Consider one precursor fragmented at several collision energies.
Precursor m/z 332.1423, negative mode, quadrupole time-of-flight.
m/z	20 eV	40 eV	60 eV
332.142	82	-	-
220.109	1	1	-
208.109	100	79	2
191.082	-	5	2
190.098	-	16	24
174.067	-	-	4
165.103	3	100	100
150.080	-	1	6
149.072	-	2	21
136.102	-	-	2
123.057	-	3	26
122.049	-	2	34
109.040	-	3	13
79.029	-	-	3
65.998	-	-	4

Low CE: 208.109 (C10H14N3O2-) most intense. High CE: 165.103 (C9H13N2O-) most intense.
1. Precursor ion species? [M-H]-
2. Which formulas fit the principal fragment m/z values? 208.109 C10H14N3O2-, 190.098 C10H12N3O-, 165.103 C9H13N2O-, 149.072 C8H9N2O-, 109.040 C5H5N2O-
3. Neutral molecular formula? C17H20FN3O3
4. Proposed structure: Cc1nc(C(C)(C)C)[nH]c(=O)c1C(=O)NCc1ccc(O)c(F)c1
5. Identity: 2-tert-butyl-N-[(3-fluoro-4-hydroxyphenyl)methyl]-4-methyl-6-oxo-1,6-dihydropyrimidine-5-carboxamide
